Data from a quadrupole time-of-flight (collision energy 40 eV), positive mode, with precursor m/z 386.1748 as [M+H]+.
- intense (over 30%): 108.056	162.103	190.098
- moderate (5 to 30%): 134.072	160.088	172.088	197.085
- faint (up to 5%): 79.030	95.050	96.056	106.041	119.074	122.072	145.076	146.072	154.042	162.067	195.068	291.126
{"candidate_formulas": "C25H23NO3 (-0.7 ppm), C20H24ClN5O (+1.5 ppm), C11H25F5N5O2P (+2.4 ppm), C11H25F2N9S2 (+8.5 ppm); 82 CHNOPSFCl formulas within 10 ppm", "formula": "C20H24ClN5O", "groups": "amide; aniline nitrogen; benzene ring; piperidine; piperazine; aryl chloride", "smiles": "O=C(C1CCN(c2cnccn2)CC1)N1CCN(c2ccc(Cl)cc2)CC1", "name": "2-{4-[4-(4-chlorophenyl)piperazine-1-carbonyl]piperidin-1-yl}pyrazine"}
